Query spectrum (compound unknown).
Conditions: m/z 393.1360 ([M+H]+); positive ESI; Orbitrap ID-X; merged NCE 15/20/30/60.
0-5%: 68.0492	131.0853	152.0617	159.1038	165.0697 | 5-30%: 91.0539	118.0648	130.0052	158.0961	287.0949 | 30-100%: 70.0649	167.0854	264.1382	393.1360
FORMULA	C23H21ClN2O2
SMILES	O=C(C(c1ccccc1)c1ccccc1)N1CCC(Oc2ccncc2Cl)C1
